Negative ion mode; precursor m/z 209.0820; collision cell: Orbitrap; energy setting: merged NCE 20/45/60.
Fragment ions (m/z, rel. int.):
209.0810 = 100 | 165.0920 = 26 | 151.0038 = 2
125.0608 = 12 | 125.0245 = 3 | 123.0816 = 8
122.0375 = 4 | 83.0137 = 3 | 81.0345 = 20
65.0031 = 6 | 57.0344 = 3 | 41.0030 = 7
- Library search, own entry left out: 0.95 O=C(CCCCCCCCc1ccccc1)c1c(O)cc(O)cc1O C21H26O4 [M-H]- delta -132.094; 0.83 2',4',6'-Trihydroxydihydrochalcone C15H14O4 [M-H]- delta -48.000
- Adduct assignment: [M-H]-
- Neutral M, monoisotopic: 210.0892
- Based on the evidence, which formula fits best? C11H14O4
- formula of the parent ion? C11H13O4-
- Assign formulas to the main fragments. 165.0920 C10H13O2-, 125.0608 C7H9O2-, 81.0345 C5H5O-
- Degrees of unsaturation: 5
- Name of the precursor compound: phlorisovalerophenone
- Connectivity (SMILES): CC(C)CC(=O)c1c(O)cc(O)cc1O
